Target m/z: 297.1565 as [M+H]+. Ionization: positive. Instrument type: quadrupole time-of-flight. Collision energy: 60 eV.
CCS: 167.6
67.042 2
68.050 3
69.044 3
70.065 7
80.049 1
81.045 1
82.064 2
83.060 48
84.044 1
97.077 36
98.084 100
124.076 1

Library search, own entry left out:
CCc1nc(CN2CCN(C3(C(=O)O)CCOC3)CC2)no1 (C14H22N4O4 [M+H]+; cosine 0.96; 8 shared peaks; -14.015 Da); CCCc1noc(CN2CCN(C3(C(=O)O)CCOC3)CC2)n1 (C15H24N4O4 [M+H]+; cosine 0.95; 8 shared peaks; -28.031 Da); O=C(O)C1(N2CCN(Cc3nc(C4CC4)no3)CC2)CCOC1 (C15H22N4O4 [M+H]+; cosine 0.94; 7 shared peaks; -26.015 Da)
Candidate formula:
C13H20N4O4
Structure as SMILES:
C1(C(=O)O)(N2CCN(Cc3noc(C)n3)CC2)CCOC1
